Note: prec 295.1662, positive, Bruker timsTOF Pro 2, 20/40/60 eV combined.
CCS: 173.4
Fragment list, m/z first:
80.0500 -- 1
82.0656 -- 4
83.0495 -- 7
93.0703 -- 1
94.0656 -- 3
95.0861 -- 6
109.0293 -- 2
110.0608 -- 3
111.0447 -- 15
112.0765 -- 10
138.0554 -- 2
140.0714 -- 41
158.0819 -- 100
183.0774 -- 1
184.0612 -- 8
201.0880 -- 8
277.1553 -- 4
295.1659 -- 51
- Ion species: [M+H]+
- Determine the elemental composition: C15H22N2O4
- Which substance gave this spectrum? rac-(3aR,6aR)-5-({spiro[3.3]heptan-2-yl}carbamoyl)-hexahydro-1H-furo[3,4-c]pyrrole-3a-carboxylic acid
- Please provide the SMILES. O=C(NC1CC2(CCC2)C1)N1CC2COCC2(C(=O)O)C1
